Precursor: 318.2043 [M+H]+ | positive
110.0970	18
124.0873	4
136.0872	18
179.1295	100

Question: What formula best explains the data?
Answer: C15H23N7O
Question: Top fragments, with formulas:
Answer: 179.1295 C9H15N4+, 136.0872 C7H10N3+, 124.0873 C6H10N3+, 110.0970 C7H12N+
Question: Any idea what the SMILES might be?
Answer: Cc1cc(NC(=O)CN2CCCC(Cn3cncn3)C2)n(C)n1
Question: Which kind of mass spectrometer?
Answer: Bruker timsTOF Pro 2
Question: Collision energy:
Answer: 40 eV
Question: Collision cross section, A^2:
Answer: 178.2
